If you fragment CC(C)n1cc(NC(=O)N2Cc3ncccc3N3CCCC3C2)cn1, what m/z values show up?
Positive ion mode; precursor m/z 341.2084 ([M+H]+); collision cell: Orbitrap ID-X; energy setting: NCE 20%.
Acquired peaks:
152.0818;8%(C7H10N3O+) 190.1340;100%(C11H16N3+) 216.1133;21%(C12H14N3O+) 341.2083;34%(C18H25N6O+)
